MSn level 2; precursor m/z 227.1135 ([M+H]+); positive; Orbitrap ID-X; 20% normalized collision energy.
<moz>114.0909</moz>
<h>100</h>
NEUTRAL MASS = 226.1066
FORMULA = C9H14N4O3
SMILES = O=[N+]([O-])c1cncn1CCN1CCOCC1
NAME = Nimorazole
